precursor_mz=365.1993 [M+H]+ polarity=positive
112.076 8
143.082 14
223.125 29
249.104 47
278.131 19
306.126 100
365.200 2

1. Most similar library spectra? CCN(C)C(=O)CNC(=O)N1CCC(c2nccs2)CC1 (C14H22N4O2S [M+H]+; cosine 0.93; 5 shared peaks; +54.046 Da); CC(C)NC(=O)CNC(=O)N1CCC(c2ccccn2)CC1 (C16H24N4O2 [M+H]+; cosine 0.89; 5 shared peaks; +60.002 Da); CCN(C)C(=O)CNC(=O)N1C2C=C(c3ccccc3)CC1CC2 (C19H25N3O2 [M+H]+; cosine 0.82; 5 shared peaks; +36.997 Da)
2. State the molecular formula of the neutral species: C18H25FN4O3
3. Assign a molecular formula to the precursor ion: C18H26FN4O3+
4. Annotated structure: CCN(C)C(=O)CNC(=O)N1CCC(C(=O)Nc2ccc(F)cc2)CC1
5. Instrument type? Bruker timsTOF Pro 2
6. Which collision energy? 20 eV
7. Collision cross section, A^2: 185.6
